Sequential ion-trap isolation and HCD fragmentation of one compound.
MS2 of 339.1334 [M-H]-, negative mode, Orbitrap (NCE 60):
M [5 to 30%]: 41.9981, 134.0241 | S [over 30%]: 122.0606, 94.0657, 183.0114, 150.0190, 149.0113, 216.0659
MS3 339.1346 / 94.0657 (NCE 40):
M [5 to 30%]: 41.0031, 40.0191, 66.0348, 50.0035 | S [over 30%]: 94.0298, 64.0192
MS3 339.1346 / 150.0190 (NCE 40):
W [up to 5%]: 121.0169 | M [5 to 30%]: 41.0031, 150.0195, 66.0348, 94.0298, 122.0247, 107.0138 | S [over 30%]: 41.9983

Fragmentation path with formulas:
C19H19N2O4-, minus C13H11NO4 gives C6H8N-
C19H19N2O4-, minus C12H15NO gives C7H4NO3-
{"formula": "C19H20N2O4", "smiles": "CCc1cc(C(=O)Nc2ccc3c(c2)OC2(CCCC2)O3)cc(=O)[nH]1"}
